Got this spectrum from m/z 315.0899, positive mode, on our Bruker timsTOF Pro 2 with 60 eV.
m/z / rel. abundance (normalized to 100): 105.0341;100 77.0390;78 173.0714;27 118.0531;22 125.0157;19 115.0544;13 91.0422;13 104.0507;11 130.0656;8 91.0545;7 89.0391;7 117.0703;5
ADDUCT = [M+H]+
NEUTRAL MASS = 314.0822
CANDIDATE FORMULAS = C9H17Cl2FN6O (+0.4 ppm), C17H15ClN2O2 (+1.3 ppm), C15H20ClO3P (-3.9 ppm); 63 CHNOPSFCl formulas within 10 ppm
FORMULA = C17H15ClN2O2
DIAGNOSTIC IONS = 125.0157 = chlorobenzyl, 77.0390 = phenyl
GROUPS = benzene ring, aryl chloride
SMILES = Cc1cc(OC(C)c2nnc(-c3ccccc3)o2)ccc1Cl
